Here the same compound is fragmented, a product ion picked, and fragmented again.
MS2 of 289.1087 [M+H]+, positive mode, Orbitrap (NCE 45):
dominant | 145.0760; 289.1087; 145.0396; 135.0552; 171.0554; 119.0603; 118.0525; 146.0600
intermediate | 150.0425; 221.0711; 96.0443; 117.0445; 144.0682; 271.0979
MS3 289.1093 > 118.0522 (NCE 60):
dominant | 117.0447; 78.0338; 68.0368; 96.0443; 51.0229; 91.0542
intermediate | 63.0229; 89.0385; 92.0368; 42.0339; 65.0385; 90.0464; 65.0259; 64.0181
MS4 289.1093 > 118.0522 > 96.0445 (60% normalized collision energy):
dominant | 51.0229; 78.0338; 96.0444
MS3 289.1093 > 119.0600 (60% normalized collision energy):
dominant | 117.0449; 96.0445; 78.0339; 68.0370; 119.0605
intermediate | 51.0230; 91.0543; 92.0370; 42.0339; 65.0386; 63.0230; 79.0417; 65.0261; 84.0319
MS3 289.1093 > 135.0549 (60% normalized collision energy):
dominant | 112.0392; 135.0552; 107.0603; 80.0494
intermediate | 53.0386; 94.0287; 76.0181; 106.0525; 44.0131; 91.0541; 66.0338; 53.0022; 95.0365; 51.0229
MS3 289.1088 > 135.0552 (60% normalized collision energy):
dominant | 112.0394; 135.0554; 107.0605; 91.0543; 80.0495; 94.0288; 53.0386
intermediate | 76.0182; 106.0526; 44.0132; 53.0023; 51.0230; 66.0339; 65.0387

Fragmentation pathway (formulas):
C17H13N4O+ -(C10H7N2O)-> C7H6N2+
C17H13N4O+ -(C10H6N2O)-> C7H7N2+
FORMULA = C17H12N4O
SMILES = c1cn2cc(C(=O)Nc3cnc4ccccc4c3)ccc2n1
